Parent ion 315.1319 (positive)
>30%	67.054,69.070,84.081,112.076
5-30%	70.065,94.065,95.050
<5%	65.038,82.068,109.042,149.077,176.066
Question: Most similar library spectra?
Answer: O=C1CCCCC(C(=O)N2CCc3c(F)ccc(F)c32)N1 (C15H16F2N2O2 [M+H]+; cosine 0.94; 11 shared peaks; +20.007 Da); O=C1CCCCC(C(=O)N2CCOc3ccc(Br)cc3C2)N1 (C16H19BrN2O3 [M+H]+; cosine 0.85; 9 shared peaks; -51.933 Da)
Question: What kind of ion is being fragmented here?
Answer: [M+H]+
Question: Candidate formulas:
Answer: C15H17F3N2O2 (+1.3 ppm), C18H19FN2S (-2.1 ppm), C14H28Cl2OS (+2.6 ppm), C11H19N6O3P (-3.2 ppm); 47 CHNOPSFCl formulas within 10 ppm
Question: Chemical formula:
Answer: C15H17F3N2O2
Question: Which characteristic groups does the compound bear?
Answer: amide, lactam, benzene ring, trifluoromethyl
Question: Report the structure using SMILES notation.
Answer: Cc1c(NC(=O)C2CCCCC(=O)N2)cccc1C(F)(F)F
Question: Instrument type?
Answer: Bruker timsTOF Pro 2
Question: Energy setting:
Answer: 40 eV
Question: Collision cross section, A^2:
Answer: 169.6
